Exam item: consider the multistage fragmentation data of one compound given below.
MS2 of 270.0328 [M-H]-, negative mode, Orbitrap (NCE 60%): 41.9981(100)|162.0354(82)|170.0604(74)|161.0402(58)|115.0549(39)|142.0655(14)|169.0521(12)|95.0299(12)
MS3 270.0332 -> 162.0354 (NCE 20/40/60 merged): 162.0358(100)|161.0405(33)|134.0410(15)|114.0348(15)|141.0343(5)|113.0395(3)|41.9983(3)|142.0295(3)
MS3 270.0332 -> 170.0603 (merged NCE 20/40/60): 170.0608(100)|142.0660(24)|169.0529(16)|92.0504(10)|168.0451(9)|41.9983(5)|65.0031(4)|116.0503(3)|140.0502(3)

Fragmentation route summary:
C12H10ClFNO3- -(CH2ClFO2)-> C11H8NO-
FORMULA	C12H11ClFNO3
SMILES	O=C(O)C1CCCN1C(=O)c1cccc(F)c1Cl
